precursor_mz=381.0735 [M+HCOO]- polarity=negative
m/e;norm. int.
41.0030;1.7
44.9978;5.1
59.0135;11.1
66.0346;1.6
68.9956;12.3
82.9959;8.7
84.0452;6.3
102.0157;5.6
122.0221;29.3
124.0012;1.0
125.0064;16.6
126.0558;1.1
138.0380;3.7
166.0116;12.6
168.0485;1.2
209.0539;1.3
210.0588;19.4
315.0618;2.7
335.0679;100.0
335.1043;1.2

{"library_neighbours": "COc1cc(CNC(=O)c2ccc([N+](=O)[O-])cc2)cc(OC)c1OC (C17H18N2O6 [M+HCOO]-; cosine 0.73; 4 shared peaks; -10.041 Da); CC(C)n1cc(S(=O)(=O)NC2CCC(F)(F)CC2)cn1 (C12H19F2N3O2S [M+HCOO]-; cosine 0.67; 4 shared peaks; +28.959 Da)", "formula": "C13H15F3N2O3S", "neutral_losses": "CH2O2 (formic acid from the adduct) to 335.0679", "rdbe": "6", "smiles": "O=C(CC(=O)N1CCOC(c2cccs2)C1)NCC(F)(F)F", "instrument": "Orbitrap ID-X, MSn scans merged into one pseudo-MS2", "collision_energy": "NCE 15/20/40/60 merged"}
